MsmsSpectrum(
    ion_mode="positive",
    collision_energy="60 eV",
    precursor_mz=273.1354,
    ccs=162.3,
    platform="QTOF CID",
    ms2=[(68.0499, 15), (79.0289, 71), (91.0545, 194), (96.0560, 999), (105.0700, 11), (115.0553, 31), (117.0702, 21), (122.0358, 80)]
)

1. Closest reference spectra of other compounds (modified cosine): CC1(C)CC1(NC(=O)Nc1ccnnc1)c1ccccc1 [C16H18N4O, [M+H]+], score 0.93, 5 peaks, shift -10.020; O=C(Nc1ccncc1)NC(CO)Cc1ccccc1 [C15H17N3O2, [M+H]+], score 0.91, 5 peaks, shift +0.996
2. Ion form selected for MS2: [M+H]+
3. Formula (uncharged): C14H16N4O2
4. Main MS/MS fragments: 122.0358 C5H4N3O+, 115.0553 C9H7+, 96.0560 C4H6N3+, 91.0545 C7H7+, 79.0289 C4H3N2+
5. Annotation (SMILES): O=C(Nc1cccnn1)NC(CO)Cc1ccccc1
